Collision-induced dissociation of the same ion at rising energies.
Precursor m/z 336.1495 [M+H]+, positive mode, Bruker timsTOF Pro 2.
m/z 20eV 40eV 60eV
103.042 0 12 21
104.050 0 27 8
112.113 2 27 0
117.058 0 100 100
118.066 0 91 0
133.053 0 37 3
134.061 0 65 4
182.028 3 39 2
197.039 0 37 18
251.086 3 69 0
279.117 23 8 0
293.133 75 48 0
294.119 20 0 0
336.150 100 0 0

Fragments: 112.113 C7H14N+
Formula: C15H21N5O2S
Smiles: CC(C)N(C1CCC1)S(=O)(=O)c1cccc(-c2nnnn2C)c1
